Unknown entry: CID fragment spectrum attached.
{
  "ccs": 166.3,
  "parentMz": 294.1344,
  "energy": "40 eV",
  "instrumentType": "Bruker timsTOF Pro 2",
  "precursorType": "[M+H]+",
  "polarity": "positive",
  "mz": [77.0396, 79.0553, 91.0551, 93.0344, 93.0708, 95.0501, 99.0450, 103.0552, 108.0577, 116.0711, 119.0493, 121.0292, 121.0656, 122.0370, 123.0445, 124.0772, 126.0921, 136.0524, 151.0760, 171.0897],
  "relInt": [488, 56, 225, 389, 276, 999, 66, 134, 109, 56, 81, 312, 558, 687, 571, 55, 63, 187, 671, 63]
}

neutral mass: 293.1263
precursor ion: C15H20NO5+
fragments: 151.0760 C9H11O2+, 123.0445 C7H7O2+, 122.0370 C7H6O2+, 121.0656 C8H9O+, 121.0292 C7H5O2+, 95.0501 C6H7O+, 93.0344 C6H5O+, 77.0396 C6H5+
diagnostic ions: 77.0396 = phenyl
formula: C15H19NO5
rdbe: 7
groups: carboxylic acid; amide; methoxy; benzene ring
smiles: COc1ccccc1OC(C)C(=O)NC(C(=O)O)C1CC1
